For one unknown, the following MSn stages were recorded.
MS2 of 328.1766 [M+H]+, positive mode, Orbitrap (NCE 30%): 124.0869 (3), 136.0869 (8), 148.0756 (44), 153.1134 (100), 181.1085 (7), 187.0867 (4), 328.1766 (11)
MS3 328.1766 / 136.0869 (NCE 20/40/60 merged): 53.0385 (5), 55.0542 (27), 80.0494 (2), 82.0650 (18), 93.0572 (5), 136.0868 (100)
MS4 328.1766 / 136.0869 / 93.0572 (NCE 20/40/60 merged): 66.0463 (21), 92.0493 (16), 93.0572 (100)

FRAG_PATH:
C17H22N5O2+, minus C10H12N2O2 gives C7H10N3+, minus CH3N2 gives C6H7N+
FORMULA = C17H21N5O2
SMILES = O=C(NCc1nnc2n1CCCC2)C1NCCOc2ccccc21
